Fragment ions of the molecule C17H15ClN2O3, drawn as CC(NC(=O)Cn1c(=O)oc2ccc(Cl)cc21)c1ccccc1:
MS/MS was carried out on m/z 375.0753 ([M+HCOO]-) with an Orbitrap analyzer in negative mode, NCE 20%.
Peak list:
abundant	182.0009 329.0697
less abundant	44.9978
low abundance	126.0673 154.0063
